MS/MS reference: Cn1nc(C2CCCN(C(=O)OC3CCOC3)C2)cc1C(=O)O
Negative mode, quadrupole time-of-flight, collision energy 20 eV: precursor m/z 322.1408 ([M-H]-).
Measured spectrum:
135.0567:26[C7H7N2O-] 208.1097:13[C10H14N3O2-] 223.1082:5 278.1512:100[C14H20N3O3-] 322.1409:22[C15H20N3O5-]
